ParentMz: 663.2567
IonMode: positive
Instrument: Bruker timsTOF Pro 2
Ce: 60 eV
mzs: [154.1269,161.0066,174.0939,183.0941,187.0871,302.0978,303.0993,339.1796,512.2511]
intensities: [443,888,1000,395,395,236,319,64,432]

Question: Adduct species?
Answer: [2M+H]+
Question: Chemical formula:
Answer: C18H21NO3S
Question: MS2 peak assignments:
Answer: 161.0066 C9H5OS+
Question: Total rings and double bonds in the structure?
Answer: 9
Question: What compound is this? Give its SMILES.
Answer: O=C(c1cc2ccccc2s1)N1CCOCC2(CCOCC2)C1
